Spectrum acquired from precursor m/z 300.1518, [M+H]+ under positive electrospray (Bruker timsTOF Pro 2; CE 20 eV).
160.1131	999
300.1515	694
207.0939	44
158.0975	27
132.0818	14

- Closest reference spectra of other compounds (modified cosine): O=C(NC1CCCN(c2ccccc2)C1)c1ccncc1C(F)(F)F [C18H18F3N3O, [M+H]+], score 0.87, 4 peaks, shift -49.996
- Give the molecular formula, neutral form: C17H18FN3O
- Best-matching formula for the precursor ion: C17H19FN3O+
- Assign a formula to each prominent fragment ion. 207.0939 C11H12FN2O+
- Which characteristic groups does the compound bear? amide, aniline nitrogen, benzene ring, pyridine, piperidine, aryl fluoride
- Molecular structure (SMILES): O=C(NC1CCCN(c2ccccc2)C1)c1ccc(F)cn1
